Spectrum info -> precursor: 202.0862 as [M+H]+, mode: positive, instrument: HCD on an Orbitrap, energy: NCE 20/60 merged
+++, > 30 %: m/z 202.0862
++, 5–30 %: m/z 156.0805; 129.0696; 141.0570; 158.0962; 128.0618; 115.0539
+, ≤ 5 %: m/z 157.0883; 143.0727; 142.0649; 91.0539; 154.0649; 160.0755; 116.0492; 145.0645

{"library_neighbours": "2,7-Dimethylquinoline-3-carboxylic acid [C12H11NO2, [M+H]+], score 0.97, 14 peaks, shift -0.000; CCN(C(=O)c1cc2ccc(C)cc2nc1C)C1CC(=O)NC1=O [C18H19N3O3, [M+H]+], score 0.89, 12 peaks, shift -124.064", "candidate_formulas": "C12H11NO2 (-0.3 ppm), C4H13ClFN5O (-1.7 ppm), C7H14F3NS (-4.9 ppm); 5 CHNOPSFCl formulas within 5 ppm", "formula": "C12H11NO2", "precursor_ion": "C12H12NO2+", "fragments": "158.0962 C11H12N+; 157.0883 C11H11N+; 156.0805 C11H10N+; 143.0727 C10H9N+; 141.0570 C10H7N+", "smiles": "C(=O)(O)c1cc2cc(C)ccc2nc1C"}
